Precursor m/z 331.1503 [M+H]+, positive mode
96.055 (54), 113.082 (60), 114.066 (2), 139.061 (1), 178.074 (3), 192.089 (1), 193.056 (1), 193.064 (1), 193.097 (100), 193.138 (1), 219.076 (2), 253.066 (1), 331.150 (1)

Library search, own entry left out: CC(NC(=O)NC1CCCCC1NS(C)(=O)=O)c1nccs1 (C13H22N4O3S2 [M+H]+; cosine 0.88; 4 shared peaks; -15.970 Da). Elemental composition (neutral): C15H18N6O3. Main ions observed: 193.097 C10H13N2O2+, 113.082 C4H9N4+, 96.055 C4H6N3+. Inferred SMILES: COc1cc2c(cc1NC(=O)NCc1cnn(C)n1)NC(=O)CC2. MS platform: Orbitrap ID-X. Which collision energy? NCE 20%.
